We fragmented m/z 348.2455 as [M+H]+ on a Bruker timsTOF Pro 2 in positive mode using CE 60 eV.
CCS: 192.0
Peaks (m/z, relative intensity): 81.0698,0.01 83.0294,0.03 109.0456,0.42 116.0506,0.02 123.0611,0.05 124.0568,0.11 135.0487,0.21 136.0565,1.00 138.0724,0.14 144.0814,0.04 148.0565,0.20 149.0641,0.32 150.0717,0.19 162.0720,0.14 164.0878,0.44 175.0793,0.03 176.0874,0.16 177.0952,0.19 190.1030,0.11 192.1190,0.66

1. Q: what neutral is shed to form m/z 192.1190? C8H16N2O
2. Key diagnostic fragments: 109.0456 = fluorobenzyl
3. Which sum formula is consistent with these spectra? C20H30FN3O
4. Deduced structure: CC(=O)NC1CCC(NC2CCCN(c3ccc(F)cc3C)C2)CC1
